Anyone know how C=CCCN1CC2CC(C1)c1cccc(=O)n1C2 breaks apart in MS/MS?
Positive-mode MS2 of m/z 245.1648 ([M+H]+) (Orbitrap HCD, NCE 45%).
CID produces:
44.049; 3 "C2H6N+" | 55.054; 11 "C4H7+" | 58.065; 16 "C3H8N+" | 70.065; 17 "C4H8N+" | 98.096; 100 "C6H12N+" | 160.075; 2 "C10H10NO+" | 203.118; 7 "C12H15N2O+" | 245.165; 10 "C15H21N2O+"
